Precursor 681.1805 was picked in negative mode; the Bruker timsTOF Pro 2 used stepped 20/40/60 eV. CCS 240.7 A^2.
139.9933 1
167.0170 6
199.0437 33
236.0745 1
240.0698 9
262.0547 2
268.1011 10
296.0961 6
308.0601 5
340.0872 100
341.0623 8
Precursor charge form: [2M-H]-. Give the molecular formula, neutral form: C15H19NO6S. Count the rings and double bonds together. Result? 7. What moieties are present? carboxylic acid, amide, sulfone, methoxy, benzene ring, pyrrolidine. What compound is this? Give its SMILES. COCCS(=O)(=O)c1ccc(C(=O)N2CCCC2C(=O)O)cc1.
